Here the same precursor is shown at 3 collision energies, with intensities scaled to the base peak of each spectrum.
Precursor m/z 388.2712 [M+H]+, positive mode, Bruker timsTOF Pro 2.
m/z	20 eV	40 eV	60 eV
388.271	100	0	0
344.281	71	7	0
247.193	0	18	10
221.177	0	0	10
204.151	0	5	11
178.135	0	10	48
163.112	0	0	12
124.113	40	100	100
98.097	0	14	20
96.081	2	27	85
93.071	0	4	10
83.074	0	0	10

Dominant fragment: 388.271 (C21H34N5O2+) at low energy, 124.113 (C8H14N+) at high energy.
Question: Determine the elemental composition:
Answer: C21H33N5O2
Question: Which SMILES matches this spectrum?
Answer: CN1C2CCC1CC(N1CCN(c3cc(C(C)(C)C)nc(C(=O)O)n3)CC1)C2
